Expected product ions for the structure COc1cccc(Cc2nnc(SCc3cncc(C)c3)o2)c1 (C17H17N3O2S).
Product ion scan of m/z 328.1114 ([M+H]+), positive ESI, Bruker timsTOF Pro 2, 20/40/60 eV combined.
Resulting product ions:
328.1119 (48, C17H18N3O2S+), 191.0822 (7, C10H11N2O2+), 181.0434 (33, C8H9N2OS+), 138.0376 (35, C7H8NS+), 107.0732 (100, C7H9N+), 106.0655 (22, C7H8N+), 92.0500 (8, C6H6N+)
